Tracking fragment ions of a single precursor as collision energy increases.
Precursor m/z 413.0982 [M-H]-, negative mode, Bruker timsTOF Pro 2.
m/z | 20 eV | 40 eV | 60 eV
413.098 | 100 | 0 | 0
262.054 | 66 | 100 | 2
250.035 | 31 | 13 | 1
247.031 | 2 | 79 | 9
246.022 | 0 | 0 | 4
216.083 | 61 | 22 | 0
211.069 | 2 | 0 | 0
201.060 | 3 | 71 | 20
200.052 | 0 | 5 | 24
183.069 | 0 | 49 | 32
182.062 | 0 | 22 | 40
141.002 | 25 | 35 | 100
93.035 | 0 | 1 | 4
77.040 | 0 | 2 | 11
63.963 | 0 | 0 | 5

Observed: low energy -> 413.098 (C21H18FN2O4S-) base peak; high energy -> 141.002 (C6H5O2S-) base peak.
fragments	262.054 C13H12NO3S-, 141.002 C6H5O2S-, 77.040 C6H5-
formula	C21H19FN2O4S
smiles	COc1ccccc1N(CC(=O)Nc1cccc(F)c1)S(=O)(=O)c1ccccc1
